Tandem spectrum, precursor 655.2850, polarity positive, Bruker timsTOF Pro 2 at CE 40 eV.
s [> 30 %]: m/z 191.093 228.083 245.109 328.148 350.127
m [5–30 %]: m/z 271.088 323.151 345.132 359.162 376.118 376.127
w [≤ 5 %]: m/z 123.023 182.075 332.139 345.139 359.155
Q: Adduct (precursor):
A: [2M+H]+
Q: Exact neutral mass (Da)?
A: 327.1383
Q: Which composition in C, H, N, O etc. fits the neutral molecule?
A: C18H18FN3O2
Q: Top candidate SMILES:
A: O=C(NCc1cccc(NC(=O)c2cccc(F)c2)c1)NC1CC1
Q: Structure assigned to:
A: N-(3-{[(cyclopropylcarbamoyl)amino]methyl}phenyl)-3-fluorobenzamide
